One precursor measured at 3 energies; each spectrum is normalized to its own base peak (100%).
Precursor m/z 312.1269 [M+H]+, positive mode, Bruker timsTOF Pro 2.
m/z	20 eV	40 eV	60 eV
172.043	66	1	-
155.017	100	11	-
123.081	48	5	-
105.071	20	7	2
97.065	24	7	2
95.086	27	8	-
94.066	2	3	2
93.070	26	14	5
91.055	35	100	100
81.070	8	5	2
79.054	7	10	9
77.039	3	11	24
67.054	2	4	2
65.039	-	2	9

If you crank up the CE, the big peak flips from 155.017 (C7H7O2S+) to 91.055 (C7H7+).
1. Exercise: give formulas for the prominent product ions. 172.043 C7H10NO2S+, 155.017 C7H7O2S+, 123.081 C8H11O+, 105.071 C8H9+, 97.065 C6H9O+, 95.086 C7H11+, 93.070 C7H9+, 91.055 C7H7+
2. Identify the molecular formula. C15H21NO4S
3. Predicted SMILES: Cc1cccc(S(=O)(=O)NC2CC(O)C23CCOCC3)c1
